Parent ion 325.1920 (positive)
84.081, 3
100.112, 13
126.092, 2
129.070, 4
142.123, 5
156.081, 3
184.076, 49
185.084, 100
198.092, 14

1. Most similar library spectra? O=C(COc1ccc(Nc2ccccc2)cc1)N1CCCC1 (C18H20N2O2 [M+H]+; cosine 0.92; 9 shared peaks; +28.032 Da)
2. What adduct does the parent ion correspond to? [M+H]+
3. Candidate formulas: C20H24N2O2 (+2.9 ppm), C12H29ClN6S (-4.8 ppm), C17H25F5 (-9.0 ppm), C13H29FN4S2 (+9.1 ppm); 27 CHNOPSFCl formulas within 10 ppm
4. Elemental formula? C20H24N2O2
5. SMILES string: c1cccc(Nc2ccc(OCC(=O)N3CCC(C)CC3)cc2)c1
6. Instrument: Bruker timsTOF Pro 2
7. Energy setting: 40 eV
8. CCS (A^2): 190.0
